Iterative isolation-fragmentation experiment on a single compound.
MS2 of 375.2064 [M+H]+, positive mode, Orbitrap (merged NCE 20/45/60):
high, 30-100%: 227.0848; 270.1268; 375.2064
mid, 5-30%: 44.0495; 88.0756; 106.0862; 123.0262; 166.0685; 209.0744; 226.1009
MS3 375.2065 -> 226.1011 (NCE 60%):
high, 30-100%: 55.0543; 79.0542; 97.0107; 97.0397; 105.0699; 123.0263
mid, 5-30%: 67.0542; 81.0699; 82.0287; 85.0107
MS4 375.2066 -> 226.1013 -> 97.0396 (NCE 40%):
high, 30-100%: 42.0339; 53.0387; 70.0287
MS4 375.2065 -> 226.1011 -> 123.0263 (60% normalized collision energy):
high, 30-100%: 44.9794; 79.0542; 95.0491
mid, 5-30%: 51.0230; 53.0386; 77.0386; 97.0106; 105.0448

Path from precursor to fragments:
C16H31N4O4S+ -(C6H15NO3)-> C10H16N3OS+ -(C6H11NS)-> C4H5N2O+
C16H31N4O4S+ -(C6H15NO3)-> C10H16N3OS+ -(C3H9N3O)-> C7H7S+
Determine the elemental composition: C16H30N4O4S. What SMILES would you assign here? NCCOCCOCCNC(=O)CCCCC1SCC2NC(=O)NC21.
